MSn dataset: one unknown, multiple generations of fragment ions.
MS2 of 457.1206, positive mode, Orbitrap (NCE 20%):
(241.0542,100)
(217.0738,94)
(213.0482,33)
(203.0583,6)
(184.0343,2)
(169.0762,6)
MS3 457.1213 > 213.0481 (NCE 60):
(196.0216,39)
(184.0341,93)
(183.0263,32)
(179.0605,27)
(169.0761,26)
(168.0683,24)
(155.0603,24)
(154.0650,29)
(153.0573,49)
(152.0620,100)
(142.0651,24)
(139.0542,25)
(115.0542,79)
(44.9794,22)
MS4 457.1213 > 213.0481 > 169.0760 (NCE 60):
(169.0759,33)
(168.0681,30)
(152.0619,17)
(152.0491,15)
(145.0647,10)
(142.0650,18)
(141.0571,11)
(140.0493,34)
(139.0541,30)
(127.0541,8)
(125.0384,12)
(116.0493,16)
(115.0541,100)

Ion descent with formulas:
C21H22ClN6O2S+ -(C9H13ClN4O2)-> C12H9N2S+ -(CS)-> C11H9N2+
adduct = [M+H]+
formula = C21H21ClN6O2S
smiles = CCCCc1nc(Cl)c(C(=O)OC)n1Cc1ccc(-c2ccccc2-c2nn[nH]n2)s1
